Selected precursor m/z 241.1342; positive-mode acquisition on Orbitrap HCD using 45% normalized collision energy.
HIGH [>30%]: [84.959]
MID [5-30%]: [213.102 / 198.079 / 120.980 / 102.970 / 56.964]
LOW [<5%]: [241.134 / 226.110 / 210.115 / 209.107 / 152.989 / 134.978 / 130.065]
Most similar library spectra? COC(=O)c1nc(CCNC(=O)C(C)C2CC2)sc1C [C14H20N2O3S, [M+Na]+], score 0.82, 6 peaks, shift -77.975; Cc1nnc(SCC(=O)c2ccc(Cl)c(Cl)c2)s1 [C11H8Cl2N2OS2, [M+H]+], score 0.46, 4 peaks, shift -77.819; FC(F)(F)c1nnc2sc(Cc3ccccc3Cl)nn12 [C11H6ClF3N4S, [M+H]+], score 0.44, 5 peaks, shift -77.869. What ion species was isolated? [M+H-H2O]+. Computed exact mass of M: 258.1368. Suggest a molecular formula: C15H18N2O2.
